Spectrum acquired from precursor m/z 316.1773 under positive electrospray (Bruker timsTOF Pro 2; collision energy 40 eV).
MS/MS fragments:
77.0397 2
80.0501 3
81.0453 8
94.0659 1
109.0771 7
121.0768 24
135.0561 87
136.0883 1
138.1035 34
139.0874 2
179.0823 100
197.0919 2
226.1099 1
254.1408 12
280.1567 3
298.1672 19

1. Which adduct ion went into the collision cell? [M+H]+
2. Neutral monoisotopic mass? 315.1695
3. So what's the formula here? C16H21N5O2
4. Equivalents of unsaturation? 9
5. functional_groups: amide; pyrazole; pyrimidine
6. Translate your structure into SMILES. Cc1cc(C)nc(CNC(=O)c2n[nH]c3c2CC(C)OC3C)n1
